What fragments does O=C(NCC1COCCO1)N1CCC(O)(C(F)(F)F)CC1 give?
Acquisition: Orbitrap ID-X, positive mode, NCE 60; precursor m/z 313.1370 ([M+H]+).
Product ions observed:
{43.0179, 8%} <C2H3O+>
{55.0179, 6%} <C3H3O+>
{56.0131, 62%} <C2H2NO+>
{56.0496, 7%} <C3H6N+>
{57.0335, 14%} <C3H5O+>
{61.0448, 9%}
{74.0236, 30%}
{77.0197, 41%} <C3H3F2+>
{85.0448, 30%}
{103.0354, 10%} <C5H5F2+>
{105.0510, 27%} <C5H7F2+>
{115.0354, 100%} <C6H5F2+>
{125.0208, 20%} <C4H4F3O+>
{132.0619, 38%} <C6H8F2N+>
{135.0417, 44%} <C6H6F3+>
{152.0681, 34%} <C6H9F3N+>
{153.0521, 9%} <C6H8F3O+>
{158.0414, 6%} <C7H6F2NO+>
{170.0788, 6%} <C6H11F3NO+>
{196.0581, 48%} <C7H9F3NO2+>
